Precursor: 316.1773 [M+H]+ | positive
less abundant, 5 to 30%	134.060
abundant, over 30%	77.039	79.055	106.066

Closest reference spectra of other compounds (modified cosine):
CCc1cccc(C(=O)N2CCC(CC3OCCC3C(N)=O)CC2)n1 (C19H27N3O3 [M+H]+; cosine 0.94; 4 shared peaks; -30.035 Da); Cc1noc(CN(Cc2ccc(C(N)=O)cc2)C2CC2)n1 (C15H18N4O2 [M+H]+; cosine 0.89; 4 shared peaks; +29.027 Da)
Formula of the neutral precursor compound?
C16H21N5O2
SMILES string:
C1COC(c2nncn2CC)CN1C(=O)c1ccc(C)nc1C
Name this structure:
4-(2,6-dimethylpyridine-3-carbonyl)-2-(4-ethyl-4H-1,2,4-triazol-3-yl)morpholine
Instrument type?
Bruker timsTOF Pro 2
Energy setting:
60 eV
Collision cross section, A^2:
170.1
